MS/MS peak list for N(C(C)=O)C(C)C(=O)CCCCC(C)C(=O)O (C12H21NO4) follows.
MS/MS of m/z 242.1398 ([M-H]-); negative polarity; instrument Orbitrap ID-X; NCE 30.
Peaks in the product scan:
|ProductMz|norm. int.|
|---|---|
|58.0296|11|
|88.0402|9|
|111.0813|74|
|112.0402|91|
|128.0713|6|
|130.0507|7|
|156.1390|7|
|165.0920|5|
|180.1390|5|
|182.1181|18|
|200.1284|92|
|206.1177|5|
|224.1282|86|
|242.1386|100|
